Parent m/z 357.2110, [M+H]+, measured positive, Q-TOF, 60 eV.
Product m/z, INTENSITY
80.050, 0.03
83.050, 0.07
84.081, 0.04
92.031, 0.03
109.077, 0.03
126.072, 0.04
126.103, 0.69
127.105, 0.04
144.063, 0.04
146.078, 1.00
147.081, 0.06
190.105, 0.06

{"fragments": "146.078 C7H10F2N+, 126.103 C6H12N3+, 126.072 C7H9FN+, 84.081 C5H10N+, 83.050 C5H7O+", "formula": "C17H26F2N4O2", "rdbe": "6", "smiles": "CC(=O)N1CCCC(c2noc(CC3CCN(CC(F)F)CC3)n2)C1"}
